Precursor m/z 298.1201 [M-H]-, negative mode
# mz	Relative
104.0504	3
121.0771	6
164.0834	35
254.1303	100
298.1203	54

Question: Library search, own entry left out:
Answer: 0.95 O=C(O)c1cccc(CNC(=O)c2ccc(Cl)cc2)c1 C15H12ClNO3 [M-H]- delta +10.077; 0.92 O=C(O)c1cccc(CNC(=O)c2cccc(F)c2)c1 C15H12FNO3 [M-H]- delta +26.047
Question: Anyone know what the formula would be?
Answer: C16H17N3O3
Question: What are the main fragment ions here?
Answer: 254.1303 C15H16N3O-, 164.0834 C8H10N3O-, 121.0771 C7H9N2-, 104.0504 C7H6N-
Question: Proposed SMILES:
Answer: O=C(O)c1ccc(CNC(=O)c2cc(C3CC3)nn2C)cc1
Question: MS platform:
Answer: Bruker timsTOF Pro 2
Question: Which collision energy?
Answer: 20 eV
Question: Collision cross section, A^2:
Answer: 190.9
